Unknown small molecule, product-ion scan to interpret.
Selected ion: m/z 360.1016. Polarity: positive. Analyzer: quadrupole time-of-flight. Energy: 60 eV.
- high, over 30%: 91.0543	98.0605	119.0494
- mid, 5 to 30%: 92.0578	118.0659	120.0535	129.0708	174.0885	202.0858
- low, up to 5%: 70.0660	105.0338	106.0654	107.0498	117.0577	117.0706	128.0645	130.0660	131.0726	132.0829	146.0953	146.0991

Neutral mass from [M+H]+: 360.1016 - 1.0073 = 359.0943 Da.
Elemental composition C17H17N3O4S (+1.0 ppm, RDBE 11), picked from 102 formulas within 10 ppm.
Given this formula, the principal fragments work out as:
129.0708 C10H9+, loss of C7H9N3O4S
119.0494 C8H7O+, loss of C9H11N3O3S
118.0659 C8H8N+, loss of C9H10N2O4S
98.0605 C5H8NO+, loss of C12H10N2O3S
91.0543 C7H7+, loss of C10H11N3O4S; benzyl/tropylium
Structure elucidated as O=C(NCc1nc(C(=O)O)cs1)c1cccc(CN2CCCC2=O)c1; its formula is C17H17N3O4S.
